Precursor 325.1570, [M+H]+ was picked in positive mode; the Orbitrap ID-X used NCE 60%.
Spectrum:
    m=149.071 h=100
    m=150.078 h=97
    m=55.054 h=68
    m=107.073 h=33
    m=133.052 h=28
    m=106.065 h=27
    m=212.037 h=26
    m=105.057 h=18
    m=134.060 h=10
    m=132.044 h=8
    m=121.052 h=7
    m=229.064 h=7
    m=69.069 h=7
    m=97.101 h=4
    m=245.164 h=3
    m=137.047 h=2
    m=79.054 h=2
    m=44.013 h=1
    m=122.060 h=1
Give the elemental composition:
C16H24N2O3S
Label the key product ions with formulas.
212.037 C9H10NO3S+; 150.078 C8H10N2O+; 149.071 C8H9N2O+; 133.052 C8H7NO+; 107.073 C7H9N+; 106.065 C7H8N+; 105.057 C7H7N+; 55.054 C4H7+
From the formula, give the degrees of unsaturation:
6
What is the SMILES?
CN(c1ccc(C(=O)NC2CCCCCC2)cc1)S(C)(=O)=O
